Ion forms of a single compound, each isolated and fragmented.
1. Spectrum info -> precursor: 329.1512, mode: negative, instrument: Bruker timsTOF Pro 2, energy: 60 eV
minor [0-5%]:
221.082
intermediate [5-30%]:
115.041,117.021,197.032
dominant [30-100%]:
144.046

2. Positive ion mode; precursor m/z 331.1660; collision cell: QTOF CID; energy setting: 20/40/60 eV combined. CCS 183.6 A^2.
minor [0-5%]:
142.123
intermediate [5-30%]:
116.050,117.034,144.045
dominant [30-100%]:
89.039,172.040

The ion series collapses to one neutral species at 330.1585 from 329.1512 as [M-H]-, 330.1587 from 331.1660 as [M+H]+.
Question: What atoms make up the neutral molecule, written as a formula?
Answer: C18H22N2O4
Question: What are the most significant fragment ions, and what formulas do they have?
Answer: from the [M-H]- precursor, 144.046 C9H6NO-, 115.041 C5H7O3-
Question: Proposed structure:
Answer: CC(C)CC(CNC(=O)c1cccc(-c2cnco2)c1)CC(=O)O
